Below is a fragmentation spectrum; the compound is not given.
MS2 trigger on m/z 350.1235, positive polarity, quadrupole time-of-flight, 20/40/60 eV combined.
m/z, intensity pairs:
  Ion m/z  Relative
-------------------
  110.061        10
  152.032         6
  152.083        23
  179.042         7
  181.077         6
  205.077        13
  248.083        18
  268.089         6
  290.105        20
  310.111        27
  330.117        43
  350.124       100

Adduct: [M+H]+
Formula: C16H14F3N5O
Smiles: N#Cc1ccc(C(F)(F)F)c(N2CCC(c3cc(O)nc(N)n3)C2)c1
